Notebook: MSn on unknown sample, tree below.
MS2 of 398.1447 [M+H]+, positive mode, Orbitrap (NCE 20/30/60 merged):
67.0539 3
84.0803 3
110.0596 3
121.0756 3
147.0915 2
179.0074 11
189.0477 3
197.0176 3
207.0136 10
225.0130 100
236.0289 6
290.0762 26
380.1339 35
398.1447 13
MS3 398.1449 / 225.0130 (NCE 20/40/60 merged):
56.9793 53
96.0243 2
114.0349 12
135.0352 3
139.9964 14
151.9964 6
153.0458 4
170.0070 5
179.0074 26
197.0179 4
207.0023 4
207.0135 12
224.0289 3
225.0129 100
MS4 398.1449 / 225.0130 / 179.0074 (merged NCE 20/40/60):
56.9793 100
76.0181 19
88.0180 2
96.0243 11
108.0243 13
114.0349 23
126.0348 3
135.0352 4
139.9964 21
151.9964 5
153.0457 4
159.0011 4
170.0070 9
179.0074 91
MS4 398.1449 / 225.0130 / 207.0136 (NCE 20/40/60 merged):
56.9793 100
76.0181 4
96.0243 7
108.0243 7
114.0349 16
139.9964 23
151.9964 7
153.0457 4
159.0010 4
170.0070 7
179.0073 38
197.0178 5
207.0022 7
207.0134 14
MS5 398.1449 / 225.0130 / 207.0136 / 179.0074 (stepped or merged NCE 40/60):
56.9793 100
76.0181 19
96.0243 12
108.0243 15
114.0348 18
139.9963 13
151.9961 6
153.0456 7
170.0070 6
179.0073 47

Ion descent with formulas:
C20H21FN5OS+, minus C8H16FN3 gives C12H5N2OS+
FORMULA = C20H20FN5OS
SMILES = Cc1cccc(NCC2CCCN2C(=O)c2csc(-c3ncccc3F)n2)n1
